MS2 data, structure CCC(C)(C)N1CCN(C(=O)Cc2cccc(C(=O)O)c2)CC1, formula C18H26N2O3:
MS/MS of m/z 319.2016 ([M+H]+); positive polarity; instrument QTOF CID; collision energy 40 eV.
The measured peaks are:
m/z 85.0768 (int. 93)[C4H9N2+] 87.0924 (int. 1000)[C4H11N2+] 135.0450 (int. 752)[C8H7O2+] 145.0296 (int. 28)[C9H5O2+] 188.0717 (int. 83)[C11H10NO2+] 206.0823 (int. 127)[C11H12NO3+] 231.1139 (int. 151)[C13H15N2O2+] 232.1028 (int. 67) 249.1242 (int. 62)[C13H17N2O3+].
